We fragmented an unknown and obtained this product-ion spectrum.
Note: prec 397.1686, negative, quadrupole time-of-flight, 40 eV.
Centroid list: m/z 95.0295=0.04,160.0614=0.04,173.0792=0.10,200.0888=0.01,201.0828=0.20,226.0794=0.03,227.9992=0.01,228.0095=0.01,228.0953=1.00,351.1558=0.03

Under [M+HCOO]-, neutral M equals 397.1686 - 44.9982 = 352.1704 Da.
Mass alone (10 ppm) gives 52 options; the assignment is C20H21FN4O, error +1.3 ppm, RDBE 12.
Working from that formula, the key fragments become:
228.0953 C13H11FN3-, loss of C8H11NO3
201.0828 C12H10FN2-, loss of C9H12N2O3
95.0295 C6H4F-, loss of C15H18N4O3
Formula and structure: C20H21FN4O; O=C(NC1CC=CCC1)N1CCc2nnc(-c3cccc(F)c3)cc2C1
